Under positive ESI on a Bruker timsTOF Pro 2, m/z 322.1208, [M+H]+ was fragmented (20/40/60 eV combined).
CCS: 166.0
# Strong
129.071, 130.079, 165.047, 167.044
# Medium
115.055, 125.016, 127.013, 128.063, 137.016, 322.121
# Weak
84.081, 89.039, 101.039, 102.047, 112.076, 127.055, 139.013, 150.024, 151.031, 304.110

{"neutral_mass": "321.1132", "formula": "C17H20ClNO3", "rdbe": "8", "smiles": "OC(=O)C1CCCN(C(=O)C2(c3ccccc3Cl)CCC2)C1", "name": "1-[1-(2-chlorophenyl)cyclobutanecarbonyl]piperidine-3-carboxylic acid"}
